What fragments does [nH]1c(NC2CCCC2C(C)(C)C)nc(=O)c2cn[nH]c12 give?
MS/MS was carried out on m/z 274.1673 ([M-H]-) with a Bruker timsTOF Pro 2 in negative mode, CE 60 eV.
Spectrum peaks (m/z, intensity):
mz,intensity
80.038,16
92.026,11
106.029,34
133.015,80
150.041,16
163.125,11
165.140,100
174.041,19
Ion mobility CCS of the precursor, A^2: 170.1
